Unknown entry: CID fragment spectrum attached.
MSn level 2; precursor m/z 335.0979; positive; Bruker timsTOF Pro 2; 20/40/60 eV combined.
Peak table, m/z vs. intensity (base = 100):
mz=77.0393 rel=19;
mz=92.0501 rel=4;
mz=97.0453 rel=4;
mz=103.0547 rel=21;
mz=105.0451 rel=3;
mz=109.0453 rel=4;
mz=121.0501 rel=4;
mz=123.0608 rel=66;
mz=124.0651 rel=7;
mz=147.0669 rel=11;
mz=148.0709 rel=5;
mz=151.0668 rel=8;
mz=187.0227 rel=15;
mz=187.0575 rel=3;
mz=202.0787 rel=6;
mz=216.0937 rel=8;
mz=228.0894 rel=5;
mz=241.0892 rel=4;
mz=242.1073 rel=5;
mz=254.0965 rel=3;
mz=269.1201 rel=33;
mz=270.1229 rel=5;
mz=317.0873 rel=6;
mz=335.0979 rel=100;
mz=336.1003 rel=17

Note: [M+H]+ assumed; M = 335.0979 - 1.0073 = 334.0906 Da.
Got 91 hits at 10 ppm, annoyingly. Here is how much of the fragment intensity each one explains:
C12H16F2N4O3S -1.5 ppm, 91%
C15H15FN4O2S +1.9 ppm, 94%
C13H20FN2O3PS -3.0 ppm, 92%
C14H20ClFN2O2S -3.5 ppm, 91%
The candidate C15H15FN4O2S wins on explained fragment intensity; error +1.9 ppm, RDBE 10.
The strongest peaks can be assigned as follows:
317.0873 C15H14FN4OS+, loss of water (H2O)
187.0227 C8H8FO2S+, loss of C7H8N4
147.0669 C7H7N4+, loss of C8H9FO2S
123.0608 C8H8F+, loss of C7H8N4O2S
121.0501 C5H5N4+, loss of C10H11FO2S
109.0453 C7H6F+, loss of C8H10N4O2S; fluorobenzyl
105.0451 C6H5N2+, loss of C9H11FN2O2S
103.0547 C8H7+, loss of C7H9FN4O2S
Substructure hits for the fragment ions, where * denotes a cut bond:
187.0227 *S(=O)(=O)c1cc(C)c(F)c(C)c1
147.0669 *Nc1[nH]nc(C2CC2)c1C#N
123.0608 *c1cc(C)c(F)c(C)c1
105.0451 *c1[nH]nc(C2CC2)c1*
Candidate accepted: c1c(S(=O)(=O)Nc2[nH]nc(C3CC3)c2C#N)cc(C)c(F)c1C, C15H15FN4O2S.
